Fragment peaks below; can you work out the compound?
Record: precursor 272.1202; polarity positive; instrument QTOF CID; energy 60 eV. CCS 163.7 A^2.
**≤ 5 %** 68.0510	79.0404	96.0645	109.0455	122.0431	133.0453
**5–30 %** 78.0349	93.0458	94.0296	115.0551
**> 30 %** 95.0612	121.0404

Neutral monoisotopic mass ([M+H]+): 272.1202 - 1.0073 = 271.1129 Da
Formula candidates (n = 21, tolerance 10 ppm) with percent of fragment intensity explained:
C12H15F2N3O2 -1.1 ppm, 100%
C15H14FN3O +3.1 ppm, 97%
C12H18FN3OS -9.4 ppm, 99%
Coverage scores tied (C15H14FN3O, C12H15F2N3O2); formula set to C15H14FN3O (+3.1 ppm, RDBE 10).
Which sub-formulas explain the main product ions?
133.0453 C9H6F+, loss of C6H9N3O
121.0404 C6H5N2O+, loss of C9H10FN
109.0455 C7H6F+, loss of C8H9N3O; fluorobenzyl
68.0510 C4H6N+, loss of C11H9FN2O
Cleaved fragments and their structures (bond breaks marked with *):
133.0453 *C1(c2ccccc2F)CC1
121.0404 *C(=O)Nc1cccnc1
Annotated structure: 3-[1-(2-fluorophenyl)cyclopropyl]-1-(pyridin-3-yl)urea (C15H14FN3O), O=C(Nc1cccnc1)NC1(c2ccccc2F)CC1
